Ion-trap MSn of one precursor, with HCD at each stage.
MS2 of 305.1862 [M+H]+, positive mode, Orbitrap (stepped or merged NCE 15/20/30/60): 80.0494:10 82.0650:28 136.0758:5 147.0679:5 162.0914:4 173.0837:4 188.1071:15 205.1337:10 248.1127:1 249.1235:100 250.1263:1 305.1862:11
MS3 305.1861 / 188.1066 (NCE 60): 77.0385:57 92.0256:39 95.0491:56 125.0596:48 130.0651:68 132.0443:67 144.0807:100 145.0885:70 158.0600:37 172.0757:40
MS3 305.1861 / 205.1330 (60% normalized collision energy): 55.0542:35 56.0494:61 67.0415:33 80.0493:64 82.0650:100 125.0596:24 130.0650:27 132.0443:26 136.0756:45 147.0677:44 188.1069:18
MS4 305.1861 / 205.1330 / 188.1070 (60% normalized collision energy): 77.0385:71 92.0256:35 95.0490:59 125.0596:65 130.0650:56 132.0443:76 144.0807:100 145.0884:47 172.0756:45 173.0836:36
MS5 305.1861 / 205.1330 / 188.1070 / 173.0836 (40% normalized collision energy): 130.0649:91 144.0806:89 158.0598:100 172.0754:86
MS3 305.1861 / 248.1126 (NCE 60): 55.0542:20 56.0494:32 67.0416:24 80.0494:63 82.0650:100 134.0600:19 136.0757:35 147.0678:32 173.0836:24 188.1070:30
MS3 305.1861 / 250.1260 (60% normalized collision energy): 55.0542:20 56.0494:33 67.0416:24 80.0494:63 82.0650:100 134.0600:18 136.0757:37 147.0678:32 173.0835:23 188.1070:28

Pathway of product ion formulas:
C17H25N2O3+, minus C5H11NO2 gives C12H14NO+
C17H25N2O3+, minus C5H8O2 gives C12H17N2O+, minus H3N gives C12H14NO+, minus CH3 gives C11H11NO+
Question: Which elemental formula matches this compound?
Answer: C17H24N2O3
Question: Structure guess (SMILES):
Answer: COc1cccc(N2CC3CC2CN3C(=O)OC(C)(C)C)c1
